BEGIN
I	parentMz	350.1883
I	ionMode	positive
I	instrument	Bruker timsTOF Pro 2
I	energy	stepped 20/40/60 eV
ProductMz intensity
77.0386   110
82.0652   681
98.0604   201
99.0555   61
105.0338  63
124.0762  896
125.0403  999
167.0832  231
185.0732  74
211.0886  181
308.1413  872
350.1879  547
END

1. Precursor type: [M+H]+
2. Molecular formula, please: C18H24FN3O3
3. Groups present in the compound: urea, benzene ring, aryl fluoride
4. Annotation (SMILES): C(NC(=O)NC(C)c1c(C)noc1C)c1ccc(OC(C)C)c(F)c1
